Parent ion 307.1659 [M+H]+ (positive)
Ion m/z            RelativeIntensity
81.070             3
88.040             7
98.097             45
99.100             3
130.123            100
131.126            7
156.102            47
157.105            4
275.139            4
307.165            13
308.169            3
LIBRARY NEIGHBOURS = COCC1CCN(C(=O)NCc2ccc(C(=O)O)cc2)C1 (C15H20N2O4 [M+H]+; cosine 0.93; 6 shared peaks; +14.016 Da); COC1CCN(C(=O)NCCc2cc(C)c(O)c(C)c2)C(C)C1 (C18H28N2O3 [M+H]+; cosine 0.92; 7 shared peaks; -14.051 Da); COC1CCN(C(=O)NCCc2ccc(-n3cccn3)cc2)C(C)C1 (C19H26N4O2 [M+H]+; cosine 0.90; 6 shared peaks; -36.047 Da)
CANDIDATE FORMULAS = C16H22N2O4 (+2.2 ppm), C10H23N6O3P (+5.5 ppm), C16H23ClN4 (-8.2 ppm), C15H25F2O2P (+8.5 ppm), C13H26N2O4S (-8.8 ppm); 24 CHNOPSFCl formulas within 10 ppm
FORMULA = C16H22N2O4
SMILES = N(Cc1cccc(C(=O)O)c1)C(=O)N1CC(OC)CCC1C
INSTRUMENT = Bruker timsTOF Pro 2
COLLISION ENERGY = 20 eV
CCS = 167.8
